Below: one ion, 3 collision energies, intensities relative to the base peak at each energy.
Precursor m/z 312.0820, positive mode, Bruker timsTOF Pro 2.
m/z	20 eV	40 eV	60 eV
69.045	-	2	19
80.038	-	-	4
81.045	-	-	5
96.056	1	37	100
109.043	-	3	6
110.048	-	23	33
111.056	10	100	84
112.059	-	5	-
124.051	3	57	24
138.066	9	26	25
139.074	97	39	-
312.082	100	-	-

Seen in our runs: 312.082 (C13H15FN3O3S+) tops the low-energy scan, 96.056 (C4H6N3+) tops the high-energy scan.
{"adduct": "[M+H]+", "fragments": "138.066 C6H8N3O+, 124.051 C5H6N3O+, 111.056 C5H7N2O+, 110.048 C5H6N2O+, 96.056 C4H6N3+, 69.045 C3H5N2+", "formula": "C13H14FN3O3S", "smiles": "COc1cnc(N(C)S(=O)(=O)c2cccc(F)c2C)nc1"}
